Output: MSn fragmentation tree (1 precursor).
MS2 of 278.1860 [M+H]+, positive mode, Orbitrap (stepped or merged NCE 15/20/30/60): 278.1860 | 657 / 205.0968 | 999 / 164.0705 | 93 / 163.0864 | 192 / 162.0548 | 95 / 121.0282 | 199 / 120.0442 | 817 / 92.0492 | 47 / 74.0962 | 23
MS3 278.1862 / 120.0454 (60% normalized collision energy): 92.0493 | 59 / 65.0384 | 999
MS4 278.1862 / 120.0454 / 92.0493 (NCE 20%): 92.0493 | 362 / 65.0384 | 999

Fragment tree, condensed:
C15H24N3O2+, minus C8H18N2O gives C7H6NO+, minus CO gives C6H6N+
Formula: C15H23N3O2
Class: Benzene and substituted derivatives / Benzoic acids and derivatives
Smiles: CCN(CC)CCNC(=O)c1ccc(NC(C)=O)cc1
Name: N-Acetylprocainamide
